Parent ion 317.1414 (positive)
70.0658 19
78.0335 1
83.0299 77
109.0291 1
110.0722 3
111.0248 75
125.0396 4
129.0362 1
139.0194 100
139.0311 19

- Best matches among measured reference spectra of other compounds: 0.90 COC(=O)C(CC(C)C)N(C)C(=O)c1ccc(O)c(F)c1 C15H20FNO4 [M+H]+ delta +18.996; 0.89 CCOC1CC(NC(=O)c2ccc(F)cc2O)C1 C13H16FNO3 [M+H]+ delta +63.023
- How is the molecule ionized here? [M+H]+
- Anyone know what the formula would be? C16H17FN4O2
- The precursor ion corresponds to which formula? C16H18FN4O2+
- Note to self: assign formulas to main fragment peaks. 139.0194 C7H4FO2+; 125.0396 C7H6FO+; 111.0248 C6H4FO+; 83.0299 C5H4F+; 70.0658 C4H8N+
- Characteristic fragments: 70.0658 = pyrrolinium (proline/pyrrolidine immonium)
- What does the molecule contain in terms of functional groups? amide, phenol, benzene ring, pyrrolidine, aryl fluoride
- Inferred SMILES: C(=O)(c1ccc(O)c(F)c1)N1CCC(n2cc(C3CC3)nn2)C1
- Which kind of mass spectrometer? Bruker timsTOF Pro 2
- Collision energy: 60 eV
- CCS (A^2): 175.6
